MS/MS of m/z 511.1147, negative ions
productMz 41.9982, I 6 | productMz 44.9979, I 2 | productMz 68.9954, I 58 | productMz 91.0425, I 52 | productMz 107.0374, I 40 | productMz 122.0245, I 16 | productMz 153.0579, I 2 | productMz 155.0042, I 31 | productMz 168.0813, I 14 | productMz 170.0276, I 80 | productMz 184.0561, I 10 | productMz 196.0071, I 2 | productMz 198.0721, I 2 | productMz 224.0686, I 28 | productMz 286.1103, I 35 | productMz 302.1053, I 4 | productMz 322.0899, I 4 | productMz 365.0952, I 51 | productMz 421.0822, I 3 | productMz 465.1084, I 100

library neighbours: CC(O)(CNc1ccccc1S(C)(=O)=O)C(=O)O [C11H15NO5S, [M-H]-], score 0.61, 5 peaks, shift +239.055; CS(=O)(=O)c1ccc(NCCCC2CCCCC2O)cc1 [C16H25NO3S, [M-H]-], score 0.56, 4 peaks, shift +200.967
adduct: [M+HCOO]-
formula: C22H21F3N2O4S
fragments: 465.1084 C22H20F3N2O4S-; 170.0276 C7H8NO2S-; 68.9954 CF3-
diagnostic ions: 41.9982 = cyanate
smiles: Cc1c(C(=O)Nc2ccc(S(C)(=O)=O)cc2)cn(CCO)c1-c1ccccc1C(F)(F)F
name: Esaxerenone
instrument: Orbitrap ID-X, MSn scans merged into one pseudo-MS2
collision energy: merged NCE 15/20/40/60
